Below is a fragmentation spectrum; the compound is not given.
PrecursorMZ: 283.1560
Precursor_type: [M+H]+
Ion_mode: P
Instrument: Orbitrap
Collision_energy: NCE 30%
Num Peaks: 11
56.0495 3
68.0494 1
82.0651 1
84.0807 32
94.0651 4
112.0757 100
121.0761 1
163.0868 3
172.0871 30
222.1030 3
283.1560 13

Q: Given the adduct [M+H]+, what is the neutral mass? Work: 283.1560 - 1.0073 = 282.1487 Da.
Exam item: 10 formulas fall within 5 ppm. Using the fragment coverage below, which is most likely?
C13H19FN4O2 -1.7 ppm, 83%
C16H18N4O +2.3 ppm, 100%
C14H23N2O2P -3.5 ppm, 82%
C8H22N6O3S +4.7 ppm, 95%
Preferred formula C16H18N4O -- +2.3 ppm, RDBE 10, strongest fragment support.
Given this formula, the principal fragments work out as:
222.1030 C14H12N3+, loss of C2H7NO
172.0871 C10H10N3+, loss of C6H9NO
112.0757 C6H10NO+, loss of C10H9N3
94.0651 C6H8N+, loss of C10H11N3O
84.0807 C5H10N+, loss of C11H9N3O; tetrahydropyridinium (piperidine type)
56.0495 C3H6N+, loss of C13H13N3O
Explained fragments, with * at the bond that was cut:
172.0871 *Nc1cnc(-c2ccccc2)nc1
112.0757 *C(=O)C1CCNCC1
84.0807 *C1CCNCC1
With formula C16H18N4O, the structure that explains the spectrum is O=C(Nc1cnc(-c2ccccc2)nc1)C1CCNCC1.
